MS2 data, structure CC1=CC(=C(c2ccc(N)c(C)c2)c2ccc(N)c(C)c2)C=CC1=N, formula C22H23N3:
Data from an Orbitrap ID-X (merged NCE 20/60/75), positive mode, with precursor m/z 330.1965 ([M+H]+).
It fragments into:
330.1962|100
223.1229|36
208.0994|11
300.1495|10
120.0806|6
299.1540|5
314.1651|4
222.1151|3
105.0696|3
181.0885|3
283.1229|2
